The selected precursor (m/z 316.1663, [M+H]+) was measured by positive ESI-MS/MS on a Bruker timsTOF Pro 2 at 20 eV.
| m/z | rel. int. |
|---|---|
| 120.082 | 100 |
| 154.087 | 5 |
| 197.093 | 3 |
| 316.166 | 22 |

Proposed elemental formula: C17H21N3O3
Fragment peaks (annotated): 197.093 C9H13N2O3+; 154.087 C8H12NO2+; 120.082 C8H10N+
Name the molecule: 2-(furan-2-yl)-N-[2-(3-methylpyridin-4-yl)ethyl]morpholine-4-carboxamide
2D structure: Cc1cnccc1CCNC(=O)N1CCOC(c2ccco2)C1
